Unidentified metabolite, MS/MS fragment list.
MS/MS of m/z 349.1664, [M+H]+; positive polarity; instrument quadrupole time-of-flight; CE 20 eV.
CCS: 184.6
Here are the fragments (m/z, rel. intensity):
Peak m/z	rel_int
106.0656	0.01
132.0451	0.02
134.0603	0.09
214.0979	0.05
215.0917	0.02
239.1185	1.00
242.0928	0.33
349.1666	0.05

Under [M+H]+, neutral M equals 349.1664 - 1.0073 = 348.1591 Da.
Only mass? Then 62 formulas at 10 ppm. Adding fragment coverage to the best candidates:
C13H20N10S -0.5 ppm, 100%
C14H26Cl2N6 -1.4 ppm, 100%
C20H20N4O2 +1.4 ppm, 100%
C15H21ClN8 +3.9 ppm, 100%
Fragment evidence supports C20H20N4O2 and C13H20N10S equally; accepted formula C20H20N4O2 at +1.4 ppm with RDBE 13.
MS2 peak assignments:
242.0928 C13H12N3O2+, loss of C7H9N
239.1185 C15H15N2O+, loss of C5H6N2O
214.0979 C12H12N3O+, loss of C8H9NO
134.0603 C8H8NO+, loss of C12H13N3O
It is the C20H20N4O2 compound drawn as CN(C(=O)c1cccc(NCc2noc(C3CC3)n2)c1)c1ccccc1.
